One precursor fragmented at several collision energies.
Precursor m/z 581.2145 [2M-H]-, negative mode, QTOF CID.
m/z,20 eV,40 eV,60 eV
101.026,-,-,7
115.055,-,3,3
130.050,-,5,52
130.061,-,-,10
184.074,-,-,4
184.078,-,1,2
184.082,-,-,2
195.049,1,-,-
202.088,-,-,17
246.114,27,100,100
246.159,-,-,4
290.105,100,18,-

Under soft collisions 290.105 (C15H16NO5-) leads; under hard collisions 246.114 (C14H16NO3-) leads.
- Major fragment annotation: 290.105 C15H16NO5-; 246.114 C14H16NO3-; 130.050 C5H8NO3-
- Predicted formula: C15H17NO5
- In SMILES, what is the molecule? O=C(NC1CC(C(=O)O)c2ccccc21)C1COCCO1
